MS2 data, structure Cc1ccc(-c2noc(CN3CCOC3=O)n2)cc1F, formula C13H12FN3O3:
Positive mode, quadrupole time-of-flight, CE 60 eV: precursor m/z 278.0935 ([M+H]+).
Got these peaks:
100.040 100
109.045 78
136.057 50
83.030 47
77.040 12
116.053 4
88.031 4
Ion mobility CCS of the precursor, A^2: 160.9
